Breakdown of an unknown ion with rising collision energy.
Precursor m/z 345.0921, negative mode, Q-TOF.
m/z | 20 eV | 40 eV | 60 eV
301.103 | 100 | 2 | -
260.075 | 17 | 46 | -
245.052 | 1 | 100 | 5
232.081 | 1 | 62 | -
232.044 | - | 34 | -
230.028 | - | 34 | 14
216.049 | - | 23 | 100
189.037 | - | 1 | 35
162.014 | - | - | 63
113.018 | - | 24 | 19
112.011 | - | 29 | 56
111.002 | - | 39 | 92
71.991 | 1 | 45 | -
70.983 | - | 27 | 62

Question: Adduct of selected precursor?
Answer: [M-H]-
Question: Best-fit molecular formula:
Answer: C17H18N2O4S
Question: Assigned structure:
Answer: COc1cc(C2(C(=O)NCc3nc(C(=O)O)cs3)CC2)ccc1C
